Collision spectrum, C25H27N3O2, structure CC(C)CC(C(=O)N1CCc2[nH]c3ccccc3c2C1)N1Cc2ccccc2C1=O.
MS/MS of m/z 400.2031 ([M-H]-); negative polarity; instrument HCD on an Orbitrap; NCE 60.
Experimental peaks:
41.9979 100
130.0651 92
131.0367 6
132.0444 17
142.0650 45
144.0442 50
159.0914 35
200.1064 9
